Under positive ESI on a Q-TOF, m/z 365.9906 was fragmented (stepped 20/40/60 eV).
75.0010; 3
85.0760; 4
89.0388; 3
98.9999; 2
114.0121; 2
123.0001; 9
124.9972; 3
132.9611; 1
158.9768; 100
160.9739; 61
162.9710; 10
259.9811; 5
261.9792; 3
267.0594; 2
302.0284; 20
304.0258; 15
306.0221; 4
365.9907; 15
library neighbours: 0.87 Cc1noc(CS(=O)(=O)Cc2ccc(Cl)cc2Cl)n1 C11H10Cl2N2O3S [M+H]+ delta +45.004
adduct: [M+H]+
neutral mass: 364.9826
candidate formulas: C12H13Cl2N3O2S2 (+1.9 ppm), C9HF5N7O2P (-4.5 ppm), C18H7NO4S2 (+4.6 ppm), C13H14Cl2NO3PS (+6.6 ppm), C10H12ClF3NO4PS (-8.8 ppm); 128 CHNOPSFCl formulas within 10 ppm
formula: C12H13Cl2N3O2S2
precursor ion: C12H14Cl2N3O2S2+
smiles: CCCNc1nnc(S(=O)(=O)Cc2ccc(Cl)cc2Cl)s1
